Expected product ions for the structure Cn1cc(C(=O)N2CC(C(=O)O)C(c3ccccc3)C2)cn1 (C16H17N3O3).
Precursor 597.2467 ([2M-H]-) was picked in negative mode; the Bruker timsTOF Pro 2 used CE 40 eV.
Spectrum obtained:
w (0-5%)	254.129 [C15H16N3O-]
m (5-30%)	117.071 [C9H9-]	124.052 [C5H6N3O-]
s (30-100%)	298.120 [C16H16N3O3-]
